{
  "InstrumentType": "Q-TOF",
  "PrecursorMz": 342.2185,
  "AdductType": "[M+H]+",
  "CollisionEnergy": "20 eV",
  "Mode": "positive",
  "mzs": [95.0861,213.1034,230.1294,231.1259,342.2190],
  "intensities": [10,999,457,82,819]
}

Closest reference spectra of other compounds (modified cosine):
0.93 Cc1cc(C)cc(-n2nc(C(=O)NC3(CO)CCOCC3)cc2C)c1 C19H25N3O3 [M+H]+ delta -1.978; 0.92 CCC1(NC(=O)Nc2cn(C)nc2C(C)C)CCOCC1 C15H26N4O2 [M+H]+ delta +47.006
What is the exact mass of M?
341.2103
Deduce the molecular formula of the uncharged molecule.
C20H27N3O2
Formula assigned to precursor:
C20H28N3O2+
Give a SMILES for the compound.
Cc1cc(C)cc(-n2nc(C(=O)NC3CCC(CO)CC3)cc2C)c1
